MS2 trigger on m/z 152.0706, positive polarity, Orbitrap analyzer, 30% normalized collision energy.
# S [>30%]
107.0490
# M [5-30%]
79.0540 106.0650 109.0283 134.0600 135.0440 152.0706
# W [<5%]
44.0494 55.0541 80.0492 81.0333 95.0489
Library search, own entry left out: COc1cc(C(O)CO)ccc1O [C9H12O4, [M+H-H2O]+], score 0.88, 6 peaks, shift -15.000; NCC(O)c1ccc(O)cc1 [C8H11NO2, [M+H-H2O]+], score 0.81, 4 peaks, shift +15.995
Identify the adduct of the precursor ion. [M+H-H2O]+
Neutral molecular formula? C8H11NO3
Which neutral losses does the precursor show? H3N (ammonia) to 135.0440, H2O (water) to 134.0600
What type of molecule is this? Benzenediols
What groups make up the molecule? phenol; alcohol; primary amine; benzene ring
Tentative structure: NCC(O)c1ccc(O)c(O)c1
Proper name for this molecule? norepinephrine
Known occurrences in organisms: Vicia faba, Portulaca oleracea, Homo sapiens, Portulaca grandiflora
